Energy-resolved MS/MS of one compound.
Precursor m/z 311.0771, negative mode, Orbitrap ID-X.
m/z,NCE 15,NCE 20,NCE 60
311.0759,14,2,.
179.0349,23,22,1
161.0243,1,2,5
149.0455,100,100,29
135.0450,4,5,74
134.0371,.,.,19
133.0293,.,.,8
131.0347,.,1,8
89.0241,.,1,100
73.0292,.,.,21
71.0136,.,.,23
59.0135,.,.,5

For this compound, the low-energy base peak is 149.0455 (C5H9O5-) and the high-energy base peak is 89.0241 (C3H5O3-).
- State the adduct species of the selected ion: [M-H]-
- Annotate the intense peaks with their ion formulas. 179.0349 C9H7O4-; 149.0455 C5H9O5-; 135.0450 C8H7O2-; 134.0371 C8H6O2-; 89.0241 C3H5O3-; 73.0292 C3H5O2-; 71.0136 C3H3O2-
- State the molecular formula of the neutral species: C14H16O8
- Which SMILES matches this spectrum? CC(O)(C(=O)O)C(O)COC(=O)C=Cc1ccc(O)c(O)c1
- Identity: 4-[(E)-3-(3,4-dihydroxyphenyl)prop-2-enoyl]oxy-2,3-dihydroxy-2-methylbutanoic acid
